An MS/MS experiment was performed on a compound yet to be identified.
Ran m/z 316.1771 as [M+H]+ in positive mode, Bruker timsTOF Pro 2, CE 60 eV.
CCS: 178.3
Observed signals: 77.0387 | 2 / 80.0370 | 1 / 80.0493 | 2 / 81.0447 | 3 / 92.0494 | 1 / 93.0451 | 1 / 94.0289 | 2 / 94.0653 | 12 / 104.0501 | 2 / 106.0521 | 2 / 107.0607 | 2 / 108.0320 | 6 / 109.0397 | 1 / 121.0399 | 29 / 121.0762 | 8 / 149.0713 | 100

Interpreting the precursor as [M+H]+ gives M = 316.1771 - 1.0073, i.e. 315.1698 Da.
Elemental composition C16H21N5O2 (+0.9 ppm, RDBE 9), picked from 24 formulas within 10 ppm.
What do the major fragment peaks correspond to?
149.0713 C8H9N2O+, loss of C8H13N3O
121.0762 C7H9N2+, loss of C9H13N3O2
121.0399 C6H5N2O+, loss of C10H17N3O
94.0653 C6H8N+, loss of C10H14N4O2
Fragment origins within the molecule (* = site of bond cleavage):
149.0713 *C(=O)c1cnn2c1CCCC2
121.0762 *c1cnn2c1CCCC2
We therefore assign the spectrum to c1(C2CCN(C(=O)c3cnn4c3CCCC4)CC2)nc(C)no1, a compound of formula C16H21N5O2.
